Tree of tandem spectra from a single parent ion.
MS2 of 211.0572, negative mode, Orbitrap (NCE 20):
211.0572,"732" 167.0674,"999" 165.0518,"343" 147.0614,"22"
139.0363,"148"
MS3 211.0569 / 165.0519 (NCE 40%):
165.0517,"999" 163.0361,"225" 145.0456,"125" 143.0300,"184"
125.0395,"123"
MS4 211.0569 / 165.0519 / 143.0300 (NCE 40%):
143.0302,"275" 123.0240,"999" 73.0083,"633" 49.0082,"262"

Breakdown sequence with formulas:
C11H9F2O2-, minus CH2O2 gives C10H7F2-, minus FH3 gives C10H4F-
- What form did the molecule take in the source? [M-H]-
- What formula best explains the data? C11H10F2O2
- Deduced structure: CC1(c2ccc(F)c(F)c2)CC1C(=O)O
